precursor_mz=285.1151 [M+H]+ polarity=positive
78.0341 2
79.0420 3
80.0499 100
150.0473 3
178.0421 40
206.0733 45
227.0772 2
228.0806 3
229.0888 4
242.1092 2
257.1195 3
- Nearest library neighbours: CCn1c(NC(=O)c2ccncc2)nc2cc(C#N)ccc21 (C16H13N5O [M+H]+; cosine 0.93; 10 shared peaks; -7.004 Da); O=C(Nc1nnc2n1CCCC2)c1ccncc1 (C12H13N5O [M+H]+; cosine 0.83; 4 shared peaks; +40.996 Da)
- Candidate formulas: C15H13FN4O (+1.7 ppm), C12H14F2N4O2 (-2.3 ppm), C8H10F2N10 (+7.1 ppm); 29 CHNOPSFCl formulas within 10 ppm
- Molecular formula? C15H13FN4O
- Translate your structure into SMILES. c1cc(C(=O)Nc2nc3cc(F)ccc3n2CC)ccn1
- Instrument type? Bruker timsTOF Pro 2
- CE: 40 eV
- CCS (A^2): 169.1
